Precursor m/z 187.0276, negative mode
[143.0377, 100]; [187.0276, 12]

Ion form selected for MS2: [M-H]-
Elemental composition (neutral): C7H9ClN2O2
Putative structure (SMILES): Cc1nn(CC(=O)O)c(C)c1Cl
MS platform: Orbitrap ID-X
Which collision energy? 20% (normalized)
